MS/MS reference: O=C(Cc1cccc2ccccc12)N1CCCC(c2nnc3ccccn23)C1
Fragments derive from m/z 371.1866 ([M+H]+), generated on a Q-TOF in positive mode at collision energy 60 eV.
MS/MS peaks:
| m/z | rel. int. | ion |
|---|---|---|
| 70.066 | 21 | C4H8N+ |
| 93.045 | 96 |  |
| 94.053 | 69 |  |
| 115.055 | 133 |  |
| 132.057 | 90 | C7H6N3+ |
| 133.064 | 118 |  |
| 134.072 | 72 | C7H8N3+ |
| 141.071 | 796 | C11H9+ |
| 146.072 | 149 | C8H8N3+ |
| 160.087 | 24 | C9H10N3+ |
| 172.088 | 24 | C10H10N3+ |
| 174.103 | 999 | C10H12N3+ |
| 186.103 | 40 | C11H12N3+ |
| 203.129 | 67 | C11H15N4+ |
